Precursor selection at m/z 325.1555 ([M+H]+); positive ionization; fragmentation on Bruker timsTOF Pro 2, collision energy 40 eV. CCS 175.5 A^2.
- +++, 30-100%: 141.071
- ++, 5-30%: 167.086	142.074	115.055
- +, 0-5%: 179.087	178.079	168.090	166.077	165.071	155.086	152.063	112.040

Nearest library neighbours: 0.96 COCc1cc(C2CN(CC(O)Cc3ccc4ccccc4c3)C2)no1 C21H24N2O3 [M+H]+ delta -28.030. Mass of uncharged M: 324.1474. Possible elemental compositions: C17H25O4P (-2.5 ppm), C19H20N2O3 (+2.6 ppm), C18H25ClO3 (-3.1 ppm); 43 CHNOPSFCl formulas within 10 ppm. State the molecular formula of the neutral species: C19H20N2O3. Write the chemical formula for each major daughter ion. 179.087 C14H11+, 167.086 C13H11+, 155.086 C12H11+, 141.071 C11H9+. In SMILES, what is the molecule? NC(=O)C1(C(=O)N2CC(OCc3cccc4ccccc34)C2)CC1. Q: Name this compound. 1-{3-[(naphthalen-1-yl)methoxy]azetidine-1-carbonyl}cyclopropane-1-carboxamide.
